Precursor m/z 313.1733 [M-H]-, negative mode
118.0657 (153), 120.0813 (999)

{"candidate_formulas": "C9H24F2N8S (-2.2 ppm), C18H28ClFO (-2.2 ppm), C19H23FN2O (+3.6 ppm), C16H27FN2OS (-7.1 ppm), C18H31ClS (-9.3 ppm); 23 CHNOPSFCl formulas within 10 ppm", "formula": "C19H23FN2O", "precursor_ion": "C19H22FN2O-", "fragments": "120.0813 C8H10N-, 118.0657 C8H8N-", "name": "1-cyano-N-[1-(4-fluorophenyl)butan-2-yl]spiro[2.4]heptane-1-carboxamide", "smiles": "CCC(Cc1ccc(F)cc1)NC(=O)C1(C#N)CC12CCCC2", "instrument": "Bruker timsTOF Pro 2", "collision_energy": "40 eV", "ccs": "177.9"}
